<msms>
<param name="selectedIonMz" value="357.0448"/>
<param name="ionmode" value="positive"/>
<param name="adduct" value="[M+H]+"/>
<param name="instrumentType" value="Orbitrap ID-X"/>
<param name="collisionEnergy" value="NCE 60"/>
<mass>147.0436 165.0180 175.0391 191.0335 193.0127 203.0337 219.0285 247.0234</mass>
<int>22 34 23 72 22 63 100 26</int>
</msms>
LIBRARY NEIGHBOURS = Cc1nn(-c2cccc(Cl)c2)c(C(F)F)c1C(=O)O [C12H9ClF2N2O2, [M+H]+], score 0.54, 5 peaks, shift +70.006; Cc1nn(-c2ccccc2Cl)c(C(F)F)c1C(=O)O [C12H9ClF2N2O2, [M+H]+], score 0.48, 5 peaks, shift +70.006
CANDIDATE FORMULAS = C9H17N4O5PS2 (-0.8 ppm), C14H12O11 (-1.2 ppm), C20H14Cl2O2 (+1.2 ppm), C18H10ClFN2O3 (+3.2 ppm), C13H16ClF2O5P (-4.7 ppm); 78 CHNOPSFCl formulas within 5 ppm
FORMULA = C14H12O11
FRAGMENTS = 247.0234 C12H7O6+; 219.0285 C11H7O5+; 203.0337 C11H7O4+; 193.0127 C9H5O5+; 191.0335 C10H7O4+; 175.0391 C10H7O3+; 165.0180 C8H5O4+
RDBE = 9
CLASS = Benzene and substituted derivatives
SMILES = O=C(O)CC(C(=O)O)C1c2c(cc(O)c(O)c2O)C(=O)OC1C(=O)O
NAME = (2R)-2-[(3S)-3-carboxy-5,6,7-trihydroxy-1-oxo-3,4-dihydro-1H-2-benzopyran-4-yl]butanedioic acid
REPORTED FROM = Phyllanthus emblica, Terminalia chebula, Terminalia citrina
